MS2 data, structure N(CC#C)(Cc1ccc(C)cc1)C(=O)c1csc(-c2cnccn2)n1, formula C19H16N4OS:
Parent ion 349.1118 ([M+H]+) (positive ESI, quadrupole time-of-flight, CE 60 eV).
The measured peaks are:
105.0708 100 C8H9+
79.0547 27 C6H7+
77.0392 26 C6H5+
103.0550 18 C8H7+
128.0632 9 C10H8+
190.0078 9 C8H4N3OS+
162.0130 9 C7H4N3S+
123.0021 4
135.0009 3 C6H3N2S+
CCS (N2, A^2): 187.4
